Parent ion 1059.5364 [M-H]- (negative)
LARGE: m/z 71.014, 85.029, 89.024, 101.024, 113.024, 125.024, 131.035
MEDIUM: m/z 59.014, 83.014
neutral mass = 1060.5454
formula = C52H84O22
precursor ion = C52H83O22-
fragments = 131.035 C5H7O4-, 113.024 C5H5O3-, 101.024 C4H5O3-, 89.024 C3H5O3-, 71.014 C3H3O2-
instrument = Orbitrap ID-X
collision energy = NCE 60%
